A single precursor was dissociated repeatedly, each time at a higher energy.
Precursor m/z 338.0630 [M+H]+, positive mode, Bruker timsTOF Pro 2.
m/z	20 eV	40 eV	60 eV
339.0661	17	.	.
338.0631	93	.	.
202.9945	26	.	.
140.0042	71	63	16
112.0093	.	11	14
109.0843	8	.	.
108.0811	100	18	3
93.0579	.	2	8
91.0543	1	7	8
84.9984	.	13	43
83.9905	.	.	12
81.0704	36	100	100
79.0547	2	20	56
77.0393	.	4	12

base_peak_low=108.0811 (C7H10N+); base_peak_high=81.0704 (C6H9+)
FRAGMENTS	202.9945 C6H7N2O2S2+; 108.0811 C7H10N+; 81.0704 C6H9+; 79.0547 C6H7+; 77.0393 C6H5+
FORMULA	C14H15N3O3S2
SMILES	CS(=O)(=O)c1sccc1-c1noc(C2(C#N)CCCCC2)n1
